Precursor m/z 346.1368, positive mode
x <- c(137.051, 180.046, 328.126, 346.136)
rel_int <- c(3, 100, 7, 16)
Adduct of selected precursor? [M+H]+. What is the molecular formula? C18H17F2N3O2. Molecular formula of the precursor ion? C18H18F2N3O2+. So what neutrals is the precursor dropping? H2O (water) to 328.126. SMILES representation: c1ccc(NC2CC2)c(NC(=O)c2cc(NC(C)=O)ccc2F)c1F. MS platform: Bruker timsTOF Pro 2. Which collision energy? 20 eV. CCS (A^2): 179.9.
